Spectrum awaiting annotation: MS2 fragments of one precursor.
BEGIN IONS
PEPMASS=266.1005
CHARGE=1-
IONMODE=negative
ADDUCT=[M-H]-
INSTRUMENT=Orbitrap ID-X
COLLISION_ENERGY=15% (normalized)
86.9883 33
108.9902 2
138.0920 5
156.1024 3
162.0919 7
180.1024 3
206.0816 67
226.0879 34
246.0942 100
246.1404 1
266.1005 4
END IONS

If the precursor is [M-H]-, then M = 266.1005 + 1.0073 = 267.1078 Da.
The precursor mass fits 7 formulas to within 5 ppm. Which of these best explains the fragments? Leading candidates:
C7H15F2N7S 0.0 ppm, 53%
C11H16F3NO3 -1.7 ppm, 57%
C14H15F2NO2 +2.6 ppm, 20%
Unlike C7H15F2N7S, C11H16F3NO3 can explain m/z 180.1024, namely as C10H14NO2-.
Formula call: C11H16F3NO3 | -1.7 ppm | RDBE 3
Given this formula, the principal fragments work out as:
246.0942 C11H14F2NO3-, loss of hydrogen fluoride (FH)
226.0879 C11H13FNO3-, loss of F2H2
206.0816 C11H12NO3-, loss of F3H3
162.0919 C10H12NO-, loss of CH3F3O2
138.0920 C8H12NO-, loss of C3H3F3O2
It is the C11H16F3NO3 compound drawn as O=C(O)CCC1CCCN(C(=O)CC(F)(F)F)C1.
Stereochemistry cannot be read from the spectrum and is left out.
